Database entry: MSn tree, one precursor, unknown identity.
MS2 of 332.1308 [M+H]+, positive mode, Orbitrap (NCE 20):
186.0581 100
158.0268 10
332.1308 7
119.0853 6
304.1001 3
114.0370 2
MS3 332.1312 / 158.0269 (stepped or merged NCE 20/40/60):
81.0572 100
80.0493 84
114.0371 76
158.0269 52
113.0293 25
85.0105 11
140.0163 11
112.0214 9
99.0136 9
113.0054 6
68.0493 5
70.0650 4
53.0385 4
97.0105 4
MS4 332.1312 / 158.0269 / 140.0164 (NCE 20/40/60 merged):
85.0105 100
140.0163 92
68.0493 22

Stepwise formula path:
C18H22NO3S+, minus C12H14O gives C6H8NO2S+, minus H2O gives C6H6NOS+
Question: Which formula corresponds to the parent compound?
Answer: C18H21NO3S
Question: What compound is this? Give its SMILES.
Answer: CCOC(=O)c1sc(NC(=O)Cc2ccc(C)c(C)c2)cc1C
